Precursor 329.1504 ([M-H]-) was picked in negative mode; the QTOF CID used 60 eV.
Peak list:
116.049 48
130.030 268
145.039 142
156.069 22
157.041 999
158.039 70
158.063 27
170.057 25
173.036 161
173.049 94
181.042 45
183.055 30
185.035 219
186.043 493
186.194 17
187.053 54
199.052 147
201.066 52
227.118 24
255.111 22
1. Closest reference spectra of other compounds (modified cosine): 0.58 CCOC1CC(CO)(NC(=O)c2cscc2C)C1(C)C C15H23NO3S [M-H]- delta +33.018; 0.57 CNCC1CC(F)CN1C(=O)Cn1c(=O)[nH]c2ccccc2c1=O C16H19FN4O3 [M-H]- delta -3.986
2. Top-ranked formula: C18H22N2O4
3. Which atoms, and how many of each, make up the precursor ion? C18H21N2O4-
4. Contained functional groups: carboxylic acid, methoxy, benzene ring, pyridine, piperidine
5. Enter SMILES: n1ccc(N2CCCC(CC(=O)O)C2)c2cc(OC)c(OC)cc12
